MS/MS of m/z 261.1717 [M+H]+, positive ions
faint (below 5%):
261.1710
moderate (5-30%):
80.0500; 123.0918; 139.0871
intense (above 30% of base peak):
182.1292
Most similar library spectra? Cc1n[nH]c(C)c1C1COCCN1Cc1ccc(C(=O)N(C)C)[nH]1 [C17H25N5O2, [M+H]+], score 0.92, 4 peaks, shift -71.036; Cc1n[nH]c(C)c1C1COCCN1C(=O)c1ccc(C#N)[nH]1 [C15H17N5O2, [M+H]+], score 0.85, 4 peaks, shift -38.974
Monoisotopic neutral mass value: 260.1637
Possible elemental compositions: C11H21FN4O2 (-1.7 ppm), C14H20N4O (+2.7 ppm), C9H20F4N4 (+7.7 ppm); 8 CHNOPSFCl formulas within 10 ppm
Which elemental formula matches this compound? C14H20N4O
DBE: 7
Enter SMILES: Cc1n[nH]c(C)c1C1COCCN1Cc1cc[nH]c1
MS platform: Bruker timsTOF Pro 2
Which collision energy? 20 eV
CCS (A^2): 160.2
